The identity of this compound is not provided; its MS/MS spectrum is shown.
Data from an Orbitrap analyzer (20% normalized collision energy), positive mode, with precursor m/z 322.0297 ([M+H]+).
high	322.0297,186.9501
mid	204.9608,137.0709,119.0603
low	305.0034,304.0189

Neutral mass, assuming [M+H]+: 322.0297 - 1.0073 = 321.0224 Da.
The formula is C12H12BrN5O (-0.3 ppm, RDBE 9).
What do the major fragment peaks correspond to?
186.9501 C5H4BrN2O+, loss of C7H9N3
119.0603 C7H7N2+, loss of C5H6BrN3O
Q: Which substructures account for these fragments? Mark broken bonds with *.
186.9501 *C(=O)c1nn(C)cc1Br
119.0603 *N=C(C)c1ccncc1
The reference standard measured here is 4-bromo-1-methyl-N'-[1-(4-pyridinyl)ethylidene]-1H-pyrazole-3-carbohydrazide, C12H12BrN5O, CC(=NNC(=O)c1nn(C)cc1Br)c1ccncc1.
